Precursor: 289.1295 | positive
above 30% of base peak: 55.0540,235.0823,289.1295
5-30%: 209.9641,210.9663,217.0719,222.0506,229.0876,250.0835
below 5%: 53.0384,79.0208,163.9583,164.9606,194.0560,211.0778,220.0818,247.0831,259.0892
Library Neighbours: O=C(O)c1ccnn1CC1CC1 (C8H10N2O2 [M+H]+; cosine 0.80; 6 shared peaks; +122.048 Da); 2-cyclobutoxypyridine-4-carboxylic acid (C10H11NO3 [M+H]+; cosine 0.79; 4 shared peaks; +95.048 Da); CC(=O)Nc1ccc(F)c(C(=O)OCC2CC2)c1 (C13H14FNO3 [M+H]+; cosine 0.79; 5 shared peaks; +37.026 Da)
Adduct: [M+H]+
Formula: C14H16N4O3
Fragments: 235.0823 C10H11N4O3+, 217.0719 C10H9N4O2+, 55.0540 C4H7+
Rdbe: 9
Smiles: CN(CC1CC1)C(=O)c1ccc2c(=O)[nH]c(=O)n(C)c2n1
Instrument: Orbitrap ID-X
Collision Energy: NCE 15
